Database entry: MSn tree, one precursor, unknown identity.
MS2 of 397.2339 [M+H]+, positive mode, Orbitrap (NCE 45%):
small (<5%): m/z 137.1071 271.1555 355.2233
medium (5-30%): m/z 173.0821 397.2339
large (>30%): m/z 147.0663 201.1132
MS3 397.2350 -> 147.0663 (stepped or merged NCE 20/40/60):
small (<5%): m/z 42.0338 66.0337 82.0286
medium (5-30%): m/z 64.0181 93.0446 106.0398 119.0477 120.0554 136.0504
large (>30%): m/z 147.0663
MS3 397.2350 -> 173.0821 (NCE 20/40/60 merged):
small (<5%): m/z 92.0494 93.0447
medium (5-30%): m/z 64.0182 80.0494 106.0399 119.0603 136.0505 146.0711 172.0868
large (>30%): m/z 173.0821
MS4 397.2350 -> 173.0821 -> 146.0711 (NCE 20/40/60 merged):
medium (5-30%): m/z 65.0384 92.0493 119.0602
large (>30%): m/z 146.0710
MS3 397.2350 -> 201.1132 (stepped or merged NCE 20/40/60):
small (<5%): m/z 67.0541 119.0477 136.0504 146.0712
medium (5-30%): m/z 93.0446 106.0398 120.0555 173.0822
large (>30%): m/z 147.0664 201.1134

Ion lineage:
C21H29N6O2+ -(C14H22N2O2)-> C7H7N4+
C21H29N6O2+ -(C12H20N2O2)-> C9H9N4+ -(CHN)-> C8H8N3+
C21H29N6O2+ -(C10H16N2O2)-> C11H13N4+
1. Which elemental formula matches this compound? C21H28N6O2
2. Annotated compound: 1-(4-{4-[(1-{pyrazolo[1,5-a]pyrazin-4-yl}piperidin-4-yl)oxy]but-2-yn-1-yl}piperazin-1-yl)ethan-1-one
3. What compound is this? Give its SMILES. CC(=O)N1CCN(CC#CCOC2CCN(c3nccn4nccc34)CC2)CC1
